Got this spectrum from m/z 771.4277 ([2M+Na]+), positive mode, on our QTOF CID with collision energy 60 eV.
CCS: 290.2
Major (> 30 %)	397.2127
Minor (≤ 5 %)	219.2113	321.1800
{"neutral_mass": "374.2206", "formula": "C21H30N2O4", "groups": "amide, benzene ring, piperidine", "smiles": "CCOc1ccc(C(=O)N2CCC(NC(=O)C(C)OCC3CC3)CC2)cc1"}
